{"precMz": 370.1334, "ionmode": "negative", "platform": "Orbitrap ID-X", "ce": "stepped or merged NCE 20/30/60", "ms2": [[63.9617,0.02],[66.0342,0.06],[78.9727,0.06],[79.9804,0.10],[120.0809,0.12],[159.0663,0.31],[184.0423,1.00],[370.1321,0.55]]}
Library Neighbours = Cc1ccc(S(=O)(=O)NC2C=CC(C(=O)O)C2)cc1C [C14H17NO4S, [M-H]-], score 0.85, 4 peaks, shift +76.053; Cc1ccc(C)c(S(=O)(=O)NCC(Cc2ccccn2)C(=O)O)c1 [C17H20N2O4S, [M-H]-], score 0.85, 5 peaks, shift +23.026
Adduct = [M-H]-
Neutral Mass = 371.1416
Formula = C18H21N5O2S
Fragments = 159.0663 C8H7N4-, 79.9804 H2NO2S-, 78.9727 HNO2S-, 66.0342 C4H4N-
Smiles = Cc1ccc(C)c(S(=O)(=O)NCCNc2ccc(-n3cccc3)nn2)c1
